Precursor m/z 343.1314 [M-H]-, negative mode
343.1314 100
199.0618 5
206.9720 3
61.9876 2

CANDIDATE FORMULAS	C19H16N6O (+0.3 ppm), C13H21ClF4N4 (-1.2 ppm), C14H16F4N6 (+4.1 ppm); 37 CHNOPSFCl formulas within 5 ppm
FORMULA	C19H16N6O
PRECURSOR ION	C19H15N6O-
FRAGMENTS	199.0618 C10H7N4O-
SMILES	Cc1nc(-c2cccc(NC(=O)c3ccc(-n4ccnc4)cc3)c2)n[nH]1
INSTRUMENT	Orbitrap ID-X
COLLISION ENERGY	NCE 20%
